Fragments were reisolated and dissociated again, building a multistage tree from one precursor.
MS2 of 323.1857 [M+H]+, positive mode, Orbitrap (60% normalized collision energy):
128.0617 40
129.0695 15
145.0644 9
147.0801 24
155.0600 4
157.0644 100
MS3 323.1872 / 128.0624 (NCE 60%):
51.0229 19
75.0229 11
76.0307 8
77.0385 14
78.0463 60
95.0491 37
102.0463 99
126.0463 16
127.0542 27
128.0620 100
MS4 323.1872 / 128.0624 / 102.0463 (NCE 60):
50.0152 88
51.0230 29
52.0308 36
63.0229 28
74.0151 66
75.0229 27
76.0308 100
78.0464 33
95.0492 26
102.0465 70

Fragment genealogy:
C19H23N4O+, minus C9H15N4O gives C10H8+, minus C2H2 gives C8H6+
formula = C19H22N4O
smiles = C1=Cc2ccc(C(=O)N3CCC(c4nncn4C)CC3)cc2CC1
